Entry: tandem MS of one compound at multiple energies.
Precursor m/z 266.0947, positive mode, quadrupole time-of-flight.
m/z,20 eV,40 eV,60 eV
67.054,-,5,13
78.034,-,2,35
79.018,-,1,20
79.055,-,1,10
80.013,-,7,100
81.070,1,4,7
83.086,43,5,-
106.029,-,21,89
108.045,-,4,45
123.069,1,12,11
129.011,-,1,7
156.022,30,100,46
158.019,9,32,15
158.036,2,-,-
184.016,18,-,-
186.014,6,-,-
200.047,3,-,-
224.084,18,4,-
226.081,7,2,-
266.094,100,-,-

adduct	[M+H]+
fragments	224.084 C12H15ClNO+, 184.016 C8H7ClNO2+, 156.022 C7H7ClNO+, 123.069 C7H9NO+, 108.045 C6H6NO+, 106.029 C6H4NO+, 83.086 C6H11+, 79.018 C5H3O+
formula	C14H16ClNO2
smiles	COc1ccc(NC(=O)CC2C=CCC2)cc1Cl
